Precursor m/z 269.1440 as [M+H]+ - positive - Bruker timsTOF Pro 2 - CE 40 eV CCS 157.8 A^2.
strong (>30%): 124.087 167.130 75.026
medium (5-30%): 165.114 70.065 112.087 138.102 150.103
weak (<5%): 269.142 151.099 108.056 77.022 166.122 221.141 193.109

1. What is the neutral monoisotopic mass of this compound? 268.1358
2. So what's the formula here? C12H20N4OS
3. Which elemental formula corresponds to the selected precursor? C12H21N4OS+
4. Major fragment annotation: 167.130 C8H15N4+; 165.114 C8H13N4+; 150.103 C8H12N3+; 138.102 C7H12N3+; 124.087 C6H10N3+; 112.087 C5H10N3+; 75.026 C3H7S+; 70.065 C4H8N+
5. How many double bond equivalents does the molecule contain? 5
6. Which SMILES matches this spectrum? CSCCC(=O)N1CCn2c(nnc2C(C)C)C1
